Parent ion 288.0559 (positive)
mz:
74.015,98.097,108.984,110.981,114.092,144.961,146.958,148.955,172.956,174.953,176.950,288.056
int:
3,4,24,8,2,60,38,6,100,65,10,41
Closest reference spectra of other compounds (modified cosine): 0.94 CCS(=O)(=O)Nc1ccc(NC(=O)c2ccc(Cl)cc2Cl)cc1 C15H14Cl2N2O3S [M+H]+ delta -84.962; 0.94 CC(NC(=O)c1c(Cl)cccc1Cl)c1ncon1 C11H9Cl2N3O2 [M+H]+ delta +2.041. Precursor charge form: [M+H]+. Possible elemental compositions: C6H15Cl2N7S (-0.2 ppm), C13H15Cl2NO2 (+2.2 ppm), C9H8ClF2N7 (-4.0 ppm), C9H7F2N5O4 (+7.0 ppm), C9H15F2NO3S2 (+8.6 ppm); 43 CHNOPSFCl formulas within 10 ppm. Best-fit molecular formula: C13H15Cl2NO2. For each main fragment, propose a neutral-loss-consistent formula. 172.956 C7H3Cl2O+, 144.961 C6H3Cl2+, 108.984 C6H2Cl+, 98.097 C6H12N+, 74.015 C6H2+. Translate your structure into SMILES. O=C(c1ccc(Cl)c(Cl)c1)N1CCC(CO)CC1. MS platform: Bruker timsTOF Pro 2. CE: stepped 20/40/60 eV. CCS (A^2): 164.6.
